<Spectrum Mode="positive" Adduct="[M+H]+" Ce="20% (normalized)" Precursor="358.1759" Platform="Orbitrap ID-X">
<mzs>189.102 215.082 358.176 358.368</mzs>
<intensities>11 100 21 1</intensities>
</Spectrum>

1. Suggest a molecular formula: C19H23N3O4
2. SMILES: COc1ccccc1-c1nn(C)cc1C(=O)NC1CCC(C(=O)O)CC1
